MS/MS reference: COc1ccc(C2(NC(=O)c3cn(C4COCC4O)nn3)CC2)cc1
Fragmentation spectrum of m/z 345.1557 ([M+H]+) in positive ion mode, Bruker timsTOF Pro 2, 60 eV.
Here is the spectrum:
large (> 30 %): 91.054 [C7H7+],115.055 [C9H7+],160.076 [C10H10NO+],132.054,131.049 [C9H7O+] | medium (5–30 %): 146.062 [C9H8NO+],117.065,104.062 [C8H8+],107.050 [C7H7O+],147.068 [C7H7N4+],69.033 [C4H5O+],77.038 [C6H5+],130.066 [C9H8N+],131.073 [C9H9N+],121.065 [C8H9O+],159.068 [C8H7N4+]
CCS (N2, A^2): 186.6
